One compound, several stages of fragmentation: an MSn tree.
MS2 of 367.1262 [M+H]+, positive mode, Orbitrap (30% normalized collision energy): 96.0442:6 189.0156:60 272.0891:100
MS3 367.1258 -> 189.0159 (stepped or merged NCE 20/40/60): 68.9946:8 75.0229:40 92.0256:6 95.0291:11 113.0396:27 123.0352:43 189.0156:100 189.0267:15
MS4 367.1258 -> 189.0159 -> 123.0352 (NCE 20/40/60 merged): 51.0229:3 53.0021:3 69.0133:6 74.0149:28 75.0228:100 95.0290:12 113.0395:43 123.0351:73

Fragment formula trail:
C18H18F3N2O3+ -(C10H14N2O)-> C8H4F3O2+
FORMULA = C18H17F3N2O3
SMILES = O=C(c1ccc(OC(F)(F)F)cc1)N1CCCC(Oc2ccncc2)C1
